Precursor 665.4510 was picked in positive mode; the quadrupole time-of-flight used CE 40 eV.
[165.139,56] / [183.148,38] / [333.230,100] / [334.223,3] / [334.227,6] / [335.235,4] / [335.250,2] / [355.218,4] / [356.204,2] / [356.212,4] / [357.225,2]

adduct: [2M+H]+
formula: C18H28N4O2
precursor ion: C36H57N8O4+
fragments: 333.230 C18H29N4O2+, 183.148 C10H19N2O+, 165.139 C10H17N2+
smiles: Cc1c(CCC(=O)N2CCCCC2CN2CCCC2=O)cnn1C
name: 1-({1-[3-(1,5-dimethyl-1H-pyrazol-4-yl)propanoyl]piperidin-2-yl}methyl)pyrrolidin-2-one
